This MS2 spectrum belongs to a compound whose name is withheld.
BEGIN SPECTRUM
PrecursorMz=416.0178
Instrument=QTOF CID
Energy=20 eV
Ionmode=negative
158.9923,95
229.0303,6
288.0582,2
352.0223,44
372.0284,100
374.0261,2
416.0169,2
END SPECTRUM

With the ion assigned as [M-H]-, the free molecule has mass 416.0178 + 1.0073 = 417.0251.
258 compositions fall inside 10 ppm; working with C18H12FN3O4S2 (-0.6 ppm; RDBE 14).
Fragment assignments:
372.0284 C17H11FN3O2S2-, loss of carbon dioxide (CO2)
352.0223 C17H10N3O2S2-, loss of CHFO2
158.9923 C6H4FO2S-, loss of C12H7N3O2S
The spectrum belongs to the C18H12FN3O4S2 compound O=C(O)c1cc(S(=O)(=O)Nc2ccc(-c3cn4ccsc4n3)cc2)ccc1F.
